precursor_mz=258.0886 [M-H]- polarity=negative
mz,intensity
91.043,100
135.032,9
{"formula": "C13H13N3O3", "precursor_ion": "C13H12N3O3-", "groups": "ester; amide; methoxy; benzene ring; pyrazole", "smiles": "COC(=O)c1ccc(NC(=O)c2cnn(C)c2)cc1", "instrument": "Bruker timsTOF Pro 2", "collision_energy": "60 eV", "ccs": "163.3"}
